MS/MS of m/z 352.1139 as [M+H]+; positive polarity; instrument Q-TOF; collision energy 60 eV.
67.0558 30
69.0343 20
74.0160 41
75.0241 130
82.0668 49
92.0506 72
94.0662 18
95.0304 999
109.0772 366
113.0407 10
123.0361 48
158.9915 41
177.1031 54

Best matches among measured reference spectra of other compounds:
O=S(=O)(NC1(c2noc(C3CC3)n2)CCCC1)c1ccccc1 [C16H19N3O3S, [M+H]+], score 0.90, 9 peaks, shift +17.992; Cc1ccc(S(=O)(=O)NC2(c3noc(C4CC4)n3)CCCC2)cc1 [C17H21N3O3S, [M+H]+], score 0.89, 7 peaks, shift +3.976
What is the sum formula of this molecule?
C16H18FN3O3S
How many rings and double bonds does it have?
9
Top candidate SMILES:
N(C1(c2noc(C3CC3)n2)CCCC1)S(=O)(=O)c1ccc(F)cc1
Name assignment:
N-[1-(5-cyclopropyl-1,2,4-oxadiazol-3-yl)cyclopentyl]-4-fluorobenzene-1-sulfonamide
